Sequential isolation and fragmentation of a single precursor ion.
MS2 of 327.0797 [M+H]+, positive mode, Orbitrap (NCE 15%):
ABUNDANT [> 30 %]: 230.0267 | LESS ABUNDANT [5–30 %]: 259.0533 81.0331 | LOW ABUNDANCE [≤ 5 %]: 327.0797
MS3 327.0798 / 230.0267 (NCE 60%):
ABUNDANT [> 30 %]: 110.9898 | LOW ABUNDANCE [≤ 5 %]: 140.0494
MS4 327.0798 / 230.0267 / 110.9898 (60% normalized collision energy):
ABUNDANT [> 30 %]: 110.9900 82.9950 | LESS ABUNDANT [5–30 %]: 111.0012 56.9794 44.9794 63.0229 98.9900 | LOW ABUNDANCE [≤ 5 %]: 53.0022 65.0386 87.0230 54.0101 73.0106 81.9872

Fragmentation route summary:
C17H15N2O3S+, minus C5H7NO gives C12H8NO2S+, minus C7H5NO gives C5H3OS+
formula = C17H14N2O3S
smiles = O=C(NCc1ccco1)c1cccc(NC(=O)c2cccs2)c1
